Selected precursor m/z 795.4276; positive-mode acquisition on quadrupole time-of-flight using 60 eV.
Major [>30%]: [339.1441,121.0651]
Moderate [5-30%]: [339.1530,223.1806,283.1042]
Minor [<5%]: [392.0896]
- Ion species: [2M+H]+
- Provide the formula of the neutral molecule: C21H27N5O3
- Annotate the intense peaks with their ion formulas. 339.1441 C18H19N4O3+, 121.0651 C8H9O+
- Inferred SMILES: COc1cccc(CN(CCN(C)C)C(=O)c2cnc3c(cnn3C)c2OC)c1
